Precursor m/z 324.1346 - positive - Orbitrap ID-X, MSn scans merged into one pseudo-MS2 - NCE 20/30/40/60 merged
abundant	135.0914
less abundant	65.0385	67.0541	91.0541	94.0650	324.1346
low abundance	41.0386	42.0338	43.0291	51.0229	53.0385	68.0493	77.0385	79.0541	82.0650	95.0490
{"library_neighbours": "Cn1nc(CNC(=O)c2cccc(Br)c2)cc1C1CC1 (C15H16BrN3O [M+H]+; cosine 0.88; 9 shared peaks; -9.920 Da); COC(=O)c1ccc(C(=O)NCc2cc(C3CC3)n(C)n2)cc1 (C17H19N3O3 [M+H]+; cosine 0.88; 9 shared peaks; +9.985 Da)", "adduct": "[M+H]+", "neutral_mass": "323.1270", "formula": "C18H17N3O3", "fragments": "135.0914 C8H11N2+, 77.0385 C6H5+, 42.0338 C2H4N+", "diagnostic_ions": "77.0385 = phenyl", "smiles": "Cn1nc(CNC(=O)c2cc(=O)c3ccccc3o2)cc1C1CC1"}
